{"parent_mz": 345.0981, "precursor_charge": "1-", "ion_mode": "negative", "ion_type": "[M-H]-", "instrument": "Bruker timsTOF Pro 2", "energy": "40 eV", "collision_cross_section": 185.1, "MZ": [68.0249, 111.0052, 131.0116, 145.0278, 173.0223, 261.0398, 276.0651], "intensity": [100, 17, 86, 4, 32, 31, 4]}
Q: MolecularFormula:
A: C17H13F3N4O
Q: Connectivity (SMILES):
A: O=C(NC(Cn1cncn1)c1ccccc1)c1cc(F)c(F)c(F)c1
